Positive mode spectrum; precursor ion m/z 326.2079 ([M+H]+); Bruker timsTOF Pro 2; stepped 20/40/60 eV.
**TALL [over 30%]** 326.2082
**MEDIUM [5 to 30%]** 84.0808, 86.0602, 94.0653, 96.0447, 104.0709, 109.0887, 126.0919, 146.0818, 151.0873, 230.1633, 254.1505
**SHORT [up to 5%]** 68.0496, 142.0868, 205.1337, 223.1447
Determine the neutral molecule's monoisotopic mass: 325.2002
Assign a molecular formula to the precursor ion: C16H28N3O4+
Which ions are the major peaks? 254.1505 C12H20N3O3+; 151.0873 C8H11N2O+; 146.0818 C6H12NO3+; 126.0919 C7H12NO+; 104.0709 C4H10NO2+; 96.0447 C5H6NO+; 86.0602 C4H8NO+; 84.0808 C5H10N+
Fragment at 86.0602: C4H8NO+
Determine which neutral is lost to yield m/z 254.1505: C4H8O
State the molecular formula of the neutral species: C16H27N3O4
Number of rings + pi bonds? 5
Key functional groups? amide, tertiary amine, morpholine
Translate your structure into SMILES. Cc1cc(CN2CC(COCC(=O)N(C)C)OC(C)(C)C2)on1
Known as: 2-({6,6-dimethyl-4-[(3-methyl-1,2-oxazol-5-yl)methyl]morpholin-2-yl}methoxy)-N,N-dimethylacetamide
